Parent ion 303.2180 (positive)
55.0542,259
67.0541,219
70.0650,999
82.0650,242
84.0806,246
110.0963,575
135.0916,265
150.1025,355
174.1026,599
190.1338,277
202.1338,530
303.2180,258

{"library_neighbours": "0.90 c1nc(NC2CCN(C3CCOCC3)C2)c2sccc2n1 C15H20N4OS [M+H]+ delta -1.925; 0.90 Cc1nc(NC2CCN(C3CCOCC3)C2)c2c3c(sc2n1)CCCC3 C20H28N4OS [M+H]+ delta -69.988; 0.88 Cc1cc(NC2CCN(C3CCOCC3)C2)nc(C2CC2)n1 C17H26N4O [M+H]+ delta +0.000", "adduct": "[M+H]+", "candidate_formulas": "C17H26N4O (+0.2 ppm), C17H34S2 (+1.8 ppm), C14H27FN4O2 (-3.6 ppm), C12H26F4N4 (+4.5 ppm); 5 CHNOPSFCl formulas within 5 ppm", "formula": "C17H26N4O", "diagnostic_ions": "70.0650 = pyrrolinium (proline/pyrrolidine immonium)", "groups": "tertiary amine, pyrrolidine, pyrimidine", "smiles": "c1nc2c(c(NC3CCN(C4CCOCC4)C3)n1)CCCC2", "name": "N-[1-(oxan-4-yl)pyrrolidin-3-yl]-5,6,7,8-tetrahydroquinazolin-4-amine", "instrument": "Orbitrap ID-X", "collision_energy": "NCE 60"}
